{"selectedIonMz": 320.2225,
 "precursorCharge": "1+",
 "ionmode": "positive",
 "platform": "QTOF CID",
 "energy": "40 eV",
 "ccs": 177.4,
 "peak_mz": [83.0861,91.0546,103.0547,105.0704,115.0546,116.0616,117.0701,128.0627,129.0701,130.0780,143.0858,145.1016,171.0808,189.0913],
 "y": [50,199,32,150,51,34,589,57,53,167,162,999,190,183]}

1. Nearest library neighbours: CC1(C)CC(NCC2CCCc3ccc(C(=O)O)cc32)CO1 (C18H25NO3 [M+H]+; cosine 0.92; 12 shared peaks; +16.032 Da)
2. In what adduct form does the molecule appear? [M+H]+
3. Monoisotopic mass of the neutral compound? 319.2147
4. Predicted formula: C19H29NO3
5. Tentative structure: COCC(CC(C)C)NCC1CCCc2ccc(C(=O)O)cc21
